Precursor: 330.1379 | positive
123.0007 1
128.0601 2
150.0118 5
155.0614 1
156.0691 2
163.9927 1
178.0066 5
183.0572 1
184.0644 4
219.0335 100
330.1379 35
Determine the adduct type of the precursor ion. [M+H]+. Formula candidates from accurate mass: C15H21ClFN3O2 (0.0 ppm), C18H20ClN3O (+3.4 ppm), C10H24ClN5O3S (+5.4 ppm), C15H24ClN3OS (-6.8 ppm); 42 CHNOPSFCl formulas within 10 ppm. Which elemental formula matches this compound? C18H20ClN3O. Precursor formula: C18H21ClN3O+. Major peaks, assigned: 219.0335 C11H8ClN2O+. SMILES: Cn1cc(C(=O)N2CCCC3(CC3)C2)c(-c2ccccc2Cl)n1. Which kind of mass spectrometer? Bruker timsTOF Pro 2. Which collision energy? stepped 20/40/60 eV. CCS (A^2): 173.7.
